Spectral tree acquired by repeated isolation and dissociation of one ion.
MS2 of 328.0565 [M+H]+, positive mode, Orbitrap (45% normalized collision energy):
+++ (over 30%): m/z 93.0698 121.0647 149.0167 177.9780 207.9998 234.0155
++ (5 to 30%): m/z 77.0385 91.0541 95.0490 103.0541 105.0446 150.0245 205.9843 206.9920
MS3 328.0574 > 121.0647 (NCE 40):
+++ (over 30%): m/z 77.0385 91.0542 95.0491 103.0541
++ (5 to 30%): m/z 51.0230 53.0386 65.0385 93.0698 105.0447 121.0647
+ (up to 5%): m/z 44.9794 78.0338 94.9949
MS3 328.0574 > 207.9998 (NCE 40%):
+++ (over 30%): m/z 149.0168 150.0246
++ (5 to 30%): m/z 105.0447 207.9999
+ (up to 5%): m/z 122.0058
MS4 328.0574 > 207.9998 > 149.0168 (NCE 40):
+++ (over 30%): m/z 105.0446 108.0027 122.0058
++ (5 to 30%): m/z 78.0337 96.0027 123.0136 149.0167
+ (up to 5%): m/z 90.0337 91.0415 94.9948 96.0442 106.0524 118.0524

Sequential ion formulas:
C16H14N3OS2+ -(C8H5N3S2)-> C8H9O+
C16H14N3OS2+ -(C8H8O)-> C8H6N3S2+ -(CHNS)-> C7H5N2S+
State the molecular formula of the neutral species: C16H13N3OS2. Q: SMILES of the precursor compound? c1ccc(OCCSc2nnc3sc4ccccc4n23)cc1.
